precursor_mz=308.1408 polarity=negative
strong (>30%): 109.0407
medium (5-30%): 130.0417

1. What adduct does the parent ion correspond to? [M-H]-
2. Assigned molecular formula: C18H19N3O2
3. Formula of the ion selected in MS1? C18H18N3O2-
4. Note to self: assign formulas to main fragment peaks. 109.0407 C5H5N2O-
5. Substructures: amide, nitrile, benzene ring, pyridine
6. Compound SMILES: Cc1ccc(CC(=O)Nc2ncccc2OCCCC#N)cc1
7. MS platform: Bruker timsTOF Pro 2
8. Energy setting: 60 eV
9. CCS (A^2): 174.1
